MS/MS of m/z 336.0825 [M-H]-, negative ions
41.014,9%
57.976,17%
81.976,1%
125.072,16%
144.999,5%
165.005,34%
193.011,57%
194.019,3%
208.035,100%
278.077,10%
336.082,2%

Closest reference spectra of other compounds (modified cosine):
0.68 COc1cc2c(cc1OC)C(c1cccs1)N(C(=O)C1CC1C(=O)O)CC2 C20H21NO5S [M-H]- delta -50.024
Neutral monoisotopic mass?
337.0896
Formula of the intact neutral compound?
C15H16FN3O3S
Key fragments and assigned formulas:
278.077 C13H13FN3OS-; 208.035 C9H7FN3S-
2D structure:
c1(SCC(=O)O)nnc(-c2ccc(F)cc2)n1CC1CCCO1
MS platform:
Orbitrap ID-X, MSn scans merged into one pseudo-MS2
Collision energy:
NCE 15/20/40/60 merged
